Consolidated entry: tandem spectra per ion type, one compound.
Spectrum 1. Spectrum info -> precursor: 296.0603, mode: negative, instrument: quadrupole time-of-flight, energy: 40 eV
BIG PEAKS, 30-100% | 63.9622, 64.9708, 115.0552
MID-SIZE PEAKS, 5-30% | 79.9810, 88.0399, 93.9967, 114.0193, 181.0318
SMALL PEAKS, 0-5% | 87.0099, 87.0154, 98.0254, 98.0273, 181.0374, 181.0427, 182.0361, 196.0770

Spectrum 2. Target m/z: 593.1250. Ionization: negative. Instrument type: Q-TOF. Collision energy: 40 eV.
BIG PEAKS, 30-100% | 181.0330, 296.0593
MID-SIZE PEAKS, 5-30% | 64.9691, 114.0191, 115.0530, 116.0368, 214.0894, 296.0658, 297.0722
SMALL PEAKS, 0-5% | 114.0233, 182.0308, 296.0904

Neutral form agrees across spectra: 297.0676 from 296.0603 as [M-H]-; 297.0661 from 593.1250 as [2M-H]-.
formula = C13H15NO5S
fragments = from the [M-H]- precursor, 181.0318 C9H9O2S-; 115.0552 C9H7-; 79.9810 H2NO2S-; 64.9708 HO2S-; 63.9622 O2S-
smiles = O=C(O)C1(O)CN(S(=O)(=O)C2Cc3ccccc3C2)C1
